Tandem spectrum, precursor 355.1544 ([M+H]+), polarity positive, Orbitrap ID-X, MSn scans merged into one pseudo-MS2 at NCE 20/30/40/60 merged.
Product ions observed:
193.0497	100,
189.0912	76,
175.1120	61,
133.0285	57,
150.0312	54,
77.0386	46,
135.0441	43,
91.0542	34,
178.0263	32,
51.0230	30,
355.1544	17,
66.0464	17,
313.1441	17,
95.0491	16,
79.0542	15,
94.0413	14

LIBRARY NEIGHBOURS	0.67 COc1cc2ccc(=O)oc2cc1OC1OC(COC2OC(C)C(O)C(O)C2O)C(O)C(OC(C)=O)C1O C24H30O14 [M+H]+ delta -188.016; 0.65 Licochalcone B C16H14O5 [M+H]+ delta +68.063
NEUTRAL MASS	354.1467
FORMULA	C21H22O5
FRAGMENTS	193.0497 C10H9O4+, 189.0912 C12H13O2+, 175.1120 C12H15O+
RDBE	11
NP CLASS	Shikimates and Phenylpropanoids; Flavonoids
SMILES	COc1c(C=CC(=O)c2ccc(O)c(CC=C(C)C)c2)ccc(O)c1O
NAME	Licochalcone D
